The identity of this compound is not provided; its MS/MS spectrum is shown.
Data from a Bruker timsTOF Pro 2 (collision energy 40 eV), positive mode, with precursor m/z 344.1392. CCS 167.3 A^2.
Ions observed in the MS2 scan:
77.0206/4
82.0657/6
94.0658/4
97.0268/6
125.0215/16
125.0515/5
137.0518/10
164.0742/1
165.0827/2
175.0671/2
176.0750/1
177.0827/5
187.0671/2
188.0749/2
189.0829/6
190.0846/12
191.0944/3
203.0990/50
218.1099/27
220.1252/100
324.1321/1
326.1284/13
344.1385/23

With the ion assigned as [M+H]+, the free molecule has mass 344.1392 - 1.0073 = 343.1319.
How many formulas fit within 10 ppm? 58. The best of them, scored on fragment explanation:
C11H15F2N9O2 +0.7 ppm, 100%
C13H21N5O4S +1.5 ppm, 100%
C16H17F4N3O +3.3 ppm, 99%
The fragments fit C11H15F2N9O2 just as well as C16H17F4N3O, but the true formula is C16H17F4N3O (+3.3 ppm, RDBE 8).
Peak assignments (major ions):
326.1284 C16H16F4N3+, loss of water (H2O)
177.0827 C10H10FN2+, loss of C6H8F3NO
125.0215 C4H4F3O+, loss of C12H14FN3
97.0268 C3H4F3+, loss of C13H14FN3O
82.0657 C5H8N+, loss of C11H10F4N2O
77.0206 C3H3F2+, loss of C13H15F2N3O
These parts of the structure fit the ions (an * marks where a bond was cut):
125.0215 *C(=O)CCC(F)(F)F
97.0268 *CCC(F)(F)F
82.0657 *C1CCN(*)CC1
Candidate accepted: C1CC(c2nc3c(F)cccc3[nH]2)CCN1C(=O)CCC(F)(F)F, C16H17F4N3O.
